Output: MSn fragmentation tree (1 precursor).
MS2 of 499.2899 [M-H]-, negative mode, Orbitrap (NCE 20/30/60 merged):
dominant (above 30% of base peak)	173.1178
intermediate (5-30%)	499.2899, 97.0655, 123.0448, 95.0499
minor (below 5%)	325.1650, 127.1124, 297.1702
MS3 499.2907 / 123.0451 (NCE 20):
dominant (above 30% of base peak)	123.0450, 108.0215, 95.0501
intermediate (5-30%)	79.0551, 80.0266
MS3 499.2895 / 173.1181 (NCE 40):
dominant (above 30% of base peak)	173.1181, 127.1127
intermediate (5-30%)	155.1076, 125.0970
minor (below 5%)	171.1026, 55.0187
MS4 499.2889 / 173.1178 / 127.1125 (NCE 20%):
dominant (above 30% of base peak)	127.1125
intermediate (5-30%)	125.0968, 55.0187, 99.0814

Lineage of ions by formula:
C26H43O9-, minus C19H36O7 gives C7H7O2-
C26H43O9-, minus C17H26O6 gives C9H17O3-, minus CH2O2 gives C8H15O-
formula: C26H44O9
class: Fatty acids and conjugates
name: Mupirocin
smiles: C(=O)(C=C(C)CC1OCC(CC2OC2C(C)C(C)O)C(O)C1O)OCCCCCCCCC(=O)O
main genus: Pseudomonas
